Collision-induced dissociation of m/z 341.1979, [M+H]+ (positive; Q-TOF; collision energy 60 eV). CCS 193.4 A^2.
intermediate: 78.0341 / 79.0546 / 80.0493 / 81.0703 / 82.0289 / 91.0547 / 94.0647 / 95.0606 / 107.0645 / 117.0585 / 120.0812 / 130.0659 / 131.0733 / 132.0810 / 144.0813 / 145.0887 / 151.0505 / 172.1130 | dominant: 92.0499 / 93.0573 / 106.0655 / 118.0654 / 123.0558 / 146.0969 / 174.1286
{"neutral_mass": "340.1899", "precursor_ion": "C19H25N4O2+", "fragments": "174.1286 C12H16N+; 146.0969 C10H12N+; 130.0659 C9H8N+; 123.0558 C6H7N2O+; 118.0654 C8H8N+; 106.0655 C7H8N+; 93.0573 C6H7N+; 92.0499 C6H6N+", "formula": "C19H24N4O2", "rdbe": "10", "groups": "amide, pyridine", "smiles": "Cc1nc(C(=O)NC(c2cccnc2)C2CCCCC2)c(=O)[nH]c1C"}
